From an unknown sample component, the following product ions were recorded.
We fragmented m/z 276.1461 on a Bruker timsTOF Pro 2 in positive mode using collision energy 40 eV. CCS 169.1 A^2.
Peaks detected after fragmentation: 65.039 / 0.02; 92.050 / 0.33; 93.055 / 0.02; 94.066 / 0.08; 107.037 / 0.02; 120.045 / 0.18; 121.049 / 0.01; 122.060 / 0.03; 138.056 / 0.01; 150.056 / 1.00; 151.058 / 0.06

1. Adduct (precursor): [M+H]+
2. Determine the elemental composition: C13H17N5O2
3. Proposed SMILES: CCc1nc(CNC(=O)c2ccc(C)nc2OC)n[nH]1
